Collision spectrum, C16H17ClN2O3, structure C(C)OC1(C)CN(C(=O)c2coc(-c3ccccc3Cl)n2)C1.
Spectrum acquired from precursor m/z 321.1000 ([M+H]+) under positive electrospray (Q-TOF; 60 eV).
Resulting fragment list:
strong (>30%): 123.000 150.011 [C8H5ClN+]
medium (5-30%): 114.035 [C8H4N+] 178.006 [C9H5ClNO+]
weak (<5%): 111.000 [C6H4Cl+] 115.042 [C8H5N+]
CCS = 175.7
